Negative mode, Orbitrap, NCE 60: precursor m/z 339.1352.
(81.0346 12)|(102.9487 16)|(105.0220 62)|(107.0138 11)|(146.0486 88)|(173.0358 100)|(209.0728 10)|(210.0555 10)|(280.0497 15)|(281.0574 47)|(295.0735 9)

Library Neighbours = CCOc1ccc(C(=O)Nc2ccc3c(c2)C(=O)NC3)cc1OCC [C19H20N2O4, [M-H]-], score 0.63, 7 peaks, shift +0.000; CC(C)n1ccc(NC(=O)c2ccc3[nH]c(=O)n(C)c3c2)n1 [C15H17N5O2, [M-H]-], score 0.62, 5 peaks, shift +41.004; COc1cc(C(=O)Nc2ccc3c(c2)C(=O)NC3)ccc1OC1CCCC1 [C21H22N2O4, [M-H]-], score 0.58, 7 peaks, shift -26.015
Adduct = [M-H]-
Neutral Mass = 340.1423
Formula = C19H20N2O4
Fragments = 295.0735 C16H11N2O4-; 281.0574 C15H9N2O4-; 280.0497 C15H8N2O4-; 173.0358 C9H5N2O2-; 146.0486 C8H6N2O-
Smiles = O=C1Cc2cc(NC(=O)c3ccc(OCC)c(OCC)c3)ccc2N1
